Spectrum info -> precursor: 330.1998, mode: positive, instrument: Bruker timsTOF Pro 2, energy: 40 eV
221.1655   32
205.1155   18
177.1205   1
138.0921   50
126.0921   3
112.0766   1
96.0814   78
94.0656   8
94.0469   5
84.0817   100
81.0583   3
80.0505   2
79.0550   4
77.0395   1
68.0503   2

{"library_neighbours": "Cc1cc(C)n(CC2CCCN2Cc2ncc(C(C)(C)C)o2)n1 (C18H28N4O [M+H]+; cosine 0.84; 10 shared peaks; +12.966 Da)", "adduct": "[M+H]+", "neutral_mass": "329.1915", "formula": "C16H25F2N3O2", "precursor_ion": "C16H26F2N3O2+", "fragments": "205.1155 C9H15F2N2O+; 96.0814 C6H10N+; 84.0817 C5H10N+", "smiles": "CC(C)(C)c1cnc(CN2CCCCC2C(=O)NCC(F)F)o1"}
